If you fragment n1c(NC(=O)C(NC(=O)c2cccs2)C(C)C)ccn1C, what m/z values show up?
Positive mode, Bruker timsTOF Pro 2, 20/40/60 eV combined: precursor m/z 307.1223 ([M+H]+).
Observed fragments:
81.0447=3[C4H5N2+] 82.9954=3[C4H3S+] 98.0718=41[C4H8N3+] 110.9907=100[C5H3OS+] 182.0639=40[C9H12NOS+] 210.0588=3[C10H12NO2S+]
Ion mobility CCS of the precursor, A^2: 173.8
